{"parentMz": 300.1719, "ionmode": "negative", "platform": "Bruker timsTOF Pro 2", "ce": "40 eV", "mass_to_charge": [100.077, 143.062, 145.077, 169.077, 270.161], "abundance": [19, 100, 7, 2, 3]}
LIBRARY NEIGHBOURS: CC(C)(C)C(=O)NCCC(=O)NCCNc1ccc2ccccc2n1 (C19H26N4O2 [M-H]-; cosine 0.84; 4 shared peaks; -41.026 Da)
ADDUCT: [M-H]-
NEUTRAL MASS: 301.1790
CANDIDATE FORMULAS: C17H23N3O2 (+0.5 ppm), C10H23N9S (-1.8 ppm), C12H26F3N3S (-2.6 ppm), C15H28NO3P (-5.0 ppm), C16H28ClNO2 (-5.6 ppm); 15 CHNOPSFCl formulas within 10 ppm
FORMULA: C17H23N3O2
SMILES: CC(C)(C)C(=O)NCCNc1nc2ccccc2cc1CO
NAME: N-(2-{[3-(hydroxymethyl)quinolin-2-yl]amino}ethyl)-2,2-dimethylpropanamide
